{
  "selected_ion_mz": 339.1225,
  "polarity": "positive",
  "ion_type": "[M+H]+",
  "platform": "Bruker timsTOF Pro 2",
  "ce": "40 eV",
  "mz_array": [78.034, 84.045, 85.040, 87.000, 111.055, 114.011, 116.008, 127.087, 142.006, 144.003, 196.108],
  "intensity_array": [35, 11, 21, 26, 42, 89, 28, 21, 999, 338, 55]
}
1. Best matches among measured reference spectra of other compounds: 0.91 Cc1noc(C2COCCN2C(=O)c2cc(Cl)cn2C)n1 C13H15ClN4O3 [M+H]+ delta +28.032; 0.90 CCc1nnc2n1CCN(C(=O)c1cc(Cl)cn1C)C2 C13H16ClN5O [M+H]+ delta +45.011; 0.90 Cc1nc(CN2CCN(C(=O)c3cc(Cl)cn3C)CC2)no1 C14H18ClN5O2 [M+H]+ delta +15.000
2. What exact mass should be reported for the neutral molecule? 338.1146
3. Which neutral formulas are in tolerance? C10H22ClF3N4OS (-0.8 ppm), C15H19ClN4O3 (+1.9 ppm), C12H23Cl2F3N2O (+3.8 ppm); 79 CHNOPSFCl formulas within 10 ppm
4. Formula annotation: C15H19ClN4O3
5. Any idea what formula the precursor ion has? C15H20ClN4O3+
6. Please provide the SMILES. C1(c2nnc(C(C)C)o2)CN(C(=O)c2cc(Cl)cn2C)CCO1
